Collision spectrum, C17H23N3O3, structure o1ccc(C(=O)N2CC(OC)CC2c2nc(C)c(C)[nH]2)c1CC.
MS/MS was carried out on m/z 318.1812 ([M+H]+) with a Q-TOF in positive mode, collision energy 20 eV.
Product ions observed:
m/z 318.1818  26, 286.1551  6, 147.0923  100, 123.0445  6.
CCS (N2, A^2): 178.3
